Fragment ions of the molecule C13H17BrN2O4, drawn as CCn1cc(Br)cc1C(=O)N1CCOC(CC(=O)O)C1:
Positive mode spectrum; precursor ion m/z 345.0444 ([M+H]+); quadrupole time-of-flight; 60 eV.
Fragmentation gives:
199.971=65; 171.976=12; 171.939=85; 143.945=100; 116.934=13; 93.058=43; 92.934=12; 92.051=12
